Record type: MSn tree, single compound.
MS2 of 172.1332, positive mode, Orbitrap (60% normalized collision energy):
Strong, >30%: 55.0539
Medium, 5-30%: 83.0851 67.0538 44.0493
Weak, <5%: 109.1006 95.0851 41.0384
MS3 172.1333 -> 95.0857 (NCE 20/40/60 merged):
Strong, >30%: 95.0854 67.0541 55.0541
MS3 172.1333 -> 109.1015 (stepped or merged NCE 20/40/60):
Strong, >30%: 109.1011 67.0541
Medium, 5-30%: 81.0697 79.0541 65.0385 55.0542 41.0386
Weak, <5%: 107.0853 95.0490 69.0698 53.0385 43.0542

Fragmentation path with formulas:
C9H18NO2+ -(C2H7NO2)-> C7H11+
C9H18NO2+ -(CH5NO2)-> C8H13+
PRECURSOR_TYPE:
[M+H]+
Give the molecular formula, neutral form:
C9H17NO2
Structural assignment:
NC(CC1CCCCC1)C(=O)O
